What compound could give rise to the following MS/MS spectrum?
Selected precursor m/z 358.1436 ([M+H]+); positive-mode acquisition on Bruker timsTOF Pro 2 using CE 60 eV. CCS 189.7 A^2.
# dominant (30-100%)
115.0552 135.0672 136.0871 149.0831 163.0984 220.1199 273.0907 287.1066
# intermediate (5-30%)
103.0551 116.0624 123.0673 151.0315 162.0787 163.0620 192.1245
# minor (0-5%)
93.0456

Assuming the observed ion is [M+H]+, M is 358.1436 - 1.0073 = 357.1363 Da.
Candidates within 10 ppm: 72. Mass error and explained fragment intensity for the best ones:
C11H19F4N7S +1.2 ppm, 87%
C18H20ClN5O +1.9 ppm, 100%
C17H20N5O2P +2.4 ppm, 100%
C16H24FN3OS2 +5.2 ppm, 100%
No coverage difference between C18H20ClN5O and C17H20N5O2P was observed; formula = C18H20ClN5O (+1.9 ppm, RDBE 11).
So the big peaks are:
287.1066 C15H16ClN4+, loss of C3H5NO
273.0907 C14H14ClN4+, loss of C4H7NO
220.1199 C10H14N5O+, loss of C8H7Cl
163.0984 C8H11N4+, loss of C10H10ClNO
151.0315 C9H8Cl+, loss of C9H13N5O
136.0871 C7H10N3+, loss of C11H11ClN2O
135.0672 C6H7N4+, loss of C12H14ClNO
116.0624 C9H8+, loss of C9H13ClN5O
115.0552 C9H7+, loss of C9H14ClN5O
Structural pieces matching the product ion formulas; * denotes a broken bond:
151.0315 *CCc1cccc(Cl)c1C*
We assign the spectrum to 4-[6-(8-chloro-1,2,3,4-tetrahydroisoquinolin-2-yl)pyrimidin-4-yl]-1-methylpiperazin-2-one, formula C18H20ClN5O, SMILES c1(Cl)cccc2c1CN(c1cc(N3CCN(C)C(=O)C3)ncn1)CC2.
